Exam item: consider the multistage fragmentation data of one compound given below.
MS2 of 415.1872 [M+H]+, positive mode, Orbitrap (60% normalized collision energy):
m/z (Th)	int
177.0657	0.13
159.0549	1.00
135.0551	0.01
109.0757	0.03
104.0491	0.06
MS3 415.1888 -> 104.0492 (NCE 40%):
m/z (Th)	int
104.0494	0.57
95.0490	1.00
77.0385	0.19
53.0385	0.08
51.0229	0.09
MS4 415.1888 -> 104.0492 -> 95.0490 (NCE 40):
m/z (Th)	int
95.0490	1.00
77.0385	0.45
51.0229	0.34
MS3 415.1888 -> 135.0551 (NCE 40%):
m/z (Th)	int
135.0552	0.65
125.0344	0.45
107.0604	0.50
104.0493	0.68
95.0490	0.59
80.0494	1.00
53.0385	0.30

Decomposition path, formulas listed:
C23H23N6O2+ -(C16H17N5O2)-> C7H6N+
C23H23N6O2+ -(C16H16N4O)-> C7H7N2O+
- What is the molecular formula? C23H22N6O2
- Which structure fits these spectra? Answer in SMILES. Cc1cc(NC(=O)c2nn(C)c3ccccc23)ccc1NC(=O)c1cnc2n1CCC2
